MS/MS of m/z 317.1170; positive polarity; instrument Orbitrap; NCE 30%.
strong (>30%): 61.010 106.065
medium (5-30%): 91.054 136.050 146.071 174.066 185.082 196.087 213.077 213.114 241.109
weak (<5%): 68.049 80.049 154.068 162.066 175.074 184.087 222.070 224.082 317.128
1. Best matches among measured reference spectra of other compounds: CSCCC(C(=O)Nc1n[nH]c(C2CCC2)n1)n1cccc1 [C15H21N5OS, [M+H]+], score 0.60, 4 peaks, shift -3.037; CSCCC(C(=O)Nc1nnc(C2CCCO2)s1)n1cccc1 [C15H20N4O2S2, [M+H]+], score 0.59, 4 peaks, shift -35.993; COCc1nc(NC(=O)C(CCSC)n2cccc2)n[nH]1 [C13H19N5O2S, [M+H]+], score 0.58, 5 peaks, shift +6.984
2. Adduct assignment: [M+H]+
3. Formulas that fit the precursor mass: C11H14F2N6O3 (+0.6 ppm), C13H20N2O5S (+1.4 ppm), C13H18ClFN4O2 (-1.6 ppm), C14H16N6OS (-2.9 ppm), C8H21ClN6O3S (+4.1 ppm); 31 CHNOPSFCl formulas within 5 ppm
4. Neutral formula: C14H16N6OS
5. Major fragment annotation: 106.065 C7H8N+, 91.054 C7H7+, 61.010 C2H5S+
6. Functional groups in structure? amide; thioether; pyridine
7. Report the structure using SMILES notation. CSCCC(C(=O)Nc1ccn2nnnc2c1)n1cccc1
